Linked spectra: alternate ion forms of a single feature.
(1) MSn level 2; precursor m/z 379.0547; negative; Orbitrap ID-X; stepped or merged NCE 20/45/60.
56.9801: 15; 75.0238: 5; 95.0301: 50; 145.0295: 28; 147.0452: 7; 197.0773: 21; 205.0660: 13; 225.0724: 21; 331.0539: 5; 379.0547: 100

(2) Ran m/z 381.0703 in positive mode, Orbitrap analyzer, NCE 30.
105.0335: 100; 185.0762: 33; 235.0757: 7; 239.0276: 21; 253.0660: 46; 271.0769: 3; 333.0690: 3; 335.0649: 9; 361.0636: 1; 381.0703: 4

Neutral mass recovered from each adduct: 380.0620 from 379.0547 as [M-H]-; 380.0630 from 381.0703 as [M+H]+.
Predicted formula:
C20H13FN2O3S
Major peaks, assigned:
from the [M+H]+ precursor, 335.0649 C19H12FN2OS+, 333.0690 C19H13N2O2S+, 253.0660 C16H10FO2+, 239.0276 C13H7N2OS+, 235.0757 C16H11O2+
Structure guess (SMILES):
O=C1C(=O)N(c2nccs2)C(c2ccccc2F)C1=C(O)c1ccccc1
